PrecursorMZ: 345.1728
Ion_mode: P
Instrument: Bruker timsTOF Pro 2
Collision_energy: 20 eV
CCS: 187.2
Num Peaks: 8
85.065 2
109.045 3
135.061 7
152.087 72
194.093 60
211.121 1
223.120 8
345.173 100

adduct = [M+H]+
neutral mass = 344.1649
candidate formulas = C18H21FN4O2 (+1.9 ppm), C14H26F2O7 (+2.5 ppm), C18H30ClO2P (-4.9 ppm), C10H26ClFN8S (-5.4 ppm), C9H25ClN8O4 (-9.3 ppm); 56 CHNOPSFCl formulas within 10 ppm
formula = C18H21FN4O2
fragments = 223.120 C10H15N4O2+, 194.093 C9H12N3O2+, 152.087 C9H11FN+
groups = urea; benzene ring; pyrazole; aryl fluoride
smiles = C1CCC(Cn2cc(NC(=O)NC3CC3c3cccc(F)c3)cn2)O1
